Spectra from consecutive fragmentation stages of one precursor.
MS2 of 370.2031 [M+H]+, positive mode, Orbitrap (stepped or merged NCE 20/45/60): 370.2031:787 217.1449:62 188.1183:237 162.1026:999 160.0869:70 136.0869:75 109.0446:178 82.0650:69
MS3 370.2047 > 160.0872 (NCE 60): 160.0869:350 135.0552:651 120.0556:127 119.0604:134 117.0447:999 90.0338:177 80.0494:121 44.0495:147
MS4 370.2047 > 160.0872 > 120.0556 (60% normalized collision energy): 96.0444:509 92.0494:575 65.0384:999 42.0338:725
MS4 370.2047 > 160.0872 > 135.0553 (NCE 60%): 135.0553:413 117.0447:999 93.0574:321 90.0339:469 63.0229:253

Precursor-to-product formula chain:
C20H25FN5O+ -(C11H15FN2O)-> C9H10N3+ -(C3H4)-> C6H6N3+
formula	C20H24FN5O
smiles	O=C(CN1CCN(c2ccc(C3CC3)nn2)CC1)NCc1ccc(F)cc1
